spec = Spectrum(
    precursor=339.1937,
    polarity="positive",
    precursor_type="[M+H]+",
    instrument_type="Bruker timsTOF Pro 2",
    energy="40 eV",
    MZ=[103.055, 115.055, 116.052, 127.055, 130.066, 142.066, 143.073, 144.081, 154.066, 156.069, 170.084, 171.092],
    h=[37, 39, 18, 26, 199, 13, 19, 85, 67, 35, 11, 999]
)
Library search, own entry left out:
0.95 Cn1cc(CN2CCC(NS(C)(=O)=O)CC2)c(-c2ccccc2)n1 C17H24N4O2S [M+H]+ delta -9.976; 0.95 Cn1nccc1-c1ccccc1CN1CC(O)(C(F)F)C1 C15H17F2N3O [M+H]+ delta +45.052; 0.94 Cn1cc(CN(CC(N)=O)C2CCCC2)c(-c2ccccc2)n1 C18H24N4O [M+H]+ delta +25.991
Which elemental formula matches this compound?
C18H22N6O
Product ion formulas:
171.092 C11H11N2+, 156.069 C10H8N2+, 154.066 C11H8N+
Structure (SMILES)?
Cn1cc(CN2CCC(O)(Cn3ccnn3)C2)c(-c2ccccc2)n1
